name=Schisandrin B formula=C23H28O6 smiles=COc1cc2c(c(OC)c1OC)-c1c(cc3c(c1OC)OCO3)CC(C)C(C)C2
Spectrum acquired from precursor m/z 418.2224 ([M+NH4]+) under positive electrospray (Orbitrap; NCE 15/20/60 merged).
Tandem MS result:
401.1955 -> 100 <C23H29O6+>; 300.0992 -> 16 <C17H16O5+>; 285.0757 -> 16 <C16H13O5+>; 242.0935 -> 6 <C15H14O3+>; 331.1174 -> 6 <C18H19O6+>; 227.0700 -> 5;
269.0808 -> 5 <C16H13O4+>; 270.0886 -> 5 <C16H14O4+>
